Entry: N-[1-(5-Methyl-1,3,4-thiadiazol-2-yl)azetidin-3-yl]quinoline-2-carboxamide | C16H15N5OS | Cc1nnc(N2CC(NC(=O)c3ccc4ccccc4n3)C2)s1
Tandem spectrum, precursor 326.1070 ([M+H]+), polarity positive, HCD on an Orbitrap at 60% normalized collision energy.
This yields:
peaks = [(146.0599, 100), (197.0492, 53), (130.0650, 36), (128.0493, 31), (154.0432, 27), (128.0275, 23), (99.0010, 15), (86.0057, 14)]
